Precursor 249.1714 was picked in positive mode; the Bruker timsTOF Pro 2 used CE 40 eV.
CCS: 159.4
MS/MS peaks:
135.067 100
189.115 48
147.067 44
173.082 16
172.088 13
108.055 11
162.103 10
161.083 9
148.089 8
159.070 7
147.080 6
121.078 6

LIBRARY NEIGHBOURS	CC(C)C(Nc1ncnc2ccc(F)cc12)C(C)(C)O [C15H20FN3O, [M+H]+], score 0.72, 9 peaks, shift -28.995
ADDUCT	[M+H]+
NEUTRAL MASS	248.1637
CANDIDATE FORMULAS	C13H20N4O (+1.7 ppm), C13H28S2 (+3.5 ppm), C11H25N2O2P (-5.0 ppm), C12H24O5 (+7.1 ppm); 6 CHNOPSFCl formulas within 10 ppm
FORMULA	C13H20N4O
GROUPS	alcohol; nitrile; pyrimidine
SMILES	CCCN(CC(C)(C)O)c1nc(C)cc(C#N)n1
